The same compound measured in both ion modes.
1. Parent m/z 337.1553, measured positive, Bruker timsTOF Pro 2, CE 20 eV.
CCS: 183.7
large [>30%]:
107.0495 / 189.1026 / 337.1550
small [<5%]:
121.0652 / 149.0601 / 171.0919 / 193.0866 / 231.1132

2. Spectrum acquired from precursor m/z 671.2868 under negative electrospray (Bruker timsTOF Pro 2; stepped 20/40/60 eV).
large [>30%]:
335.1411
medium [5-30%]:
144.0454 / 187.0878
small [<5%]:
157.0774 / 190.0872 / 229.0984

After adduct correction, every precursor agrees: 336.1480 from 337.1553 as [M+H]+, 336.1470 from 671.2868 as [2M-H]-.
{"formula": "C20H20N2O3", "fragments": "from the [M+H]+ precursor, 189.1026 C11H13N2O+, 171.0919 C11H11N2+, 149.0601 C9H9O2+, 121.0652 C8H9O+, 107.0495 C7H7O+", "smiles": "N#Cc1cccc(C2CN(C(=O)CCc3ccc(O)cc3)CCO2)c1"}
